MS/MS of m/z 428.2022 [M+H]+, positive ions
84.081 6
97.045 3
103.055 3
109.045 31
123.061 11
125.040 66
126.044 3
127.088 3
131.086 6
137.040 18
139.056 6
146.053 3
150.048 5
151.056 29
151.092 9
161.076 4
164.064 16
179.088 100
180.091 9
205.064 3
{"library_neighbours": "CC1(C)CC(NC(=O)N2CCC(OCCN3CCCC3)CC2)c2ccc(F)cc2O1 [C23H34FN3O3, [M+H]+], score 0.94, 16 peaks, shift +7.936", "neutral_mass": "427.1941", "candidate_formulas": "C20H30FN3O4S (+1.9 ppm), C23H29N3O3S (+4.6 ppm), C16H23F6N7 (+7.0 ppm); 117 CHNOPSFCl formulas within 10 ppm", "formula": "C20H30FN3O4S", "smiles": "CCN(C1CCN(C(=O)NC2CC(C)(C)Oc3cc(F)ccc32)CC1)S(C)(=O)=O", "instrument": "Bruker timsTOF Pro 2", "collision_energy": "60 eV", "ccs": "198.0"}
